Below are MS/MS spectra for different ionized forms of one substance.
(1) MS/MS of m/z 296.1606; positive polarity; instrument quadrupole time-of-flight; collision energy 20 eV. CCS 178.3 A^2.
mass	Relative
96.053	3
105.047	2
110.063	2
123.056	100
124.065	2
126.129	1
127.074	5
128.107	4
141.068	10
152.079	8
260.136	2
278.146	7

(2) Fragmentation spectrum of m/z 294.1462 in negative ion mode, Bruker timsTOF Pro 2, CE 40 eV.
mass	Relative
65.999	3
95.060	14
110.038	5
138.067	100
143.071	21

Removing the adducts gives 295.1533 from 296.1606 as [M+H]+, 295.1535 from 294.1462 as [M-H]-.
FORMULA: C14H21N3O4
FRAGMENTS: from the [M+H]+ precursor, 128.107 C7H14NO+, 127.074 C7H11O2+, 123.056 C6H7N2O+
SMILES: CCn1cc(C(=O)NCC(C(=O)O)C2CCOCC2)cn1
